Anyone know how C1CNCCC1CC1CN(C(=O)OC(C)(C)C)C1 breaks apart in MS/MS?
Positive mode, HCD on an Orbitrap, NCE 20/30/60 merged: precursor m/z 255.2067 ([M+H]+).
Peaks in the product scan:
* 126.1276 [4]
* 135.0107 [14]
* 138.1277 [6]
* 155.1542 [20]
* 181.1337 [5]
* 199.1440 [100]
* 255.2067 [7]
